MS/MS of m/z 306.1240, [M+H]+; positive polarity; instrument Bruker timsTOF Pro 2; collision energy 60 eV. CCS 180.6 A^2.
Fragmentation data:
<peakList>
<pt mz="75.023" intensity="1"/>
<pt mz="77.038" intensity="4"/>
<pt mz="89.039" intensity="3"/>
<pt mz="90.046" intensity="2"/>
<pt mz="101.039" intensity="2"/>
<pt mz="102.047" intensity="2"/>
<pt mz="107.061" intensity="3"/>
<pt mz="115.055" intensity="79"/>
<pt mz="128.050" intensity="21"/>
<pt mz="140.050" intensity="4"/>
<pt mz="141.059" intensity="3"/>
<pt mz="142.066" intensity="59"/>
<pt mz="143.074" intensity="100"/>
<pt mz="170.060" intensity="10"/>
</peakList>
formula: C18H15N3O2
groups: amide, benzene ring, pyridine
smiles: Cc1ccc2cc(C(=O)Nc3ccc(C(N)=O)cc3)ccc2n1
